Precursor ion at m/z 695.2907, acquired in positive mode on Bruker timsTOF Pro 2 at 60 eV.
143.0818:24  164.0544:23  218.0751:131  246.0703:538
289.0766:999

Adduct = [2M+H]+
Formula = C16H21N5O2S
Smiles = CCCNC(=O)NC(=O)CSc1nncn1-c1ccc(C)cc1C
